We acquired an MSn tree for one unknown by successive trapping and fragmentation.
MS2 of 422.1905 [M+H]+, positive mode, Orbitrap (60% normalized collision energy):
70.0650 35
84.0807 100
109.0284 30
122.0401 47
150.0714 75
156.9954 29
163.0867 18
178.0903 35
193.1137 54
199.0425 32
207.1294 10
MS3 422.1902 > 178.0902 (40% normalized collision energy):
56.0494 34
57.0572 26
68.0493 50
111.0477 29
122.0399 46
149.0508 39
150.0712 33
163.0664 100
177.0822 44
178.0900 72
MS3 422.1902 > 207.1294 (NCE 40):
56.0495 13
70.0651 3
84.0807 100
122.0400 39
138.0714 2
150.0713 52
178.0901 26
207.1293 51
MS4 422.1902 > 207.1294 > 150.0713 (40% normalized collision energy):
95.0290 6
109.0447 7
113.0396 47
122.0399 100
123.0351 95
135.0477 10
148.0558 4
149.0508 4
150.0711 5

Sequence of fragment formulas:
C21H29FN3O3S+ -(C9H13NO3S)-> C12H16FN2+ -(C3H7N)-> C9H9FN+
{"formula": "C21H28FN3O3S", "smiles": "CCCOc1ccc(S(=O)(=O)NCCN2CCN(c3ccc(F)cc3)CC2)cc1"}
